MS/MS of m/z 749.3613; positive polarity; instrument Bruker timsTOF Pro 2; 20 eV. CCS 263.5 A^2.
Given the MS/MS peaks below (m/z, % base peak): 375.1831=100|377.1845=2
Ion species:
[2M+H]+
Formula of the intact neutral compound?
C19H23FN4O3
Molecular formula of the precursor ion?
C38H47F2N8O6+
Determine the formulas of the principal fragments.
375.1831 C19H24FN4O3+
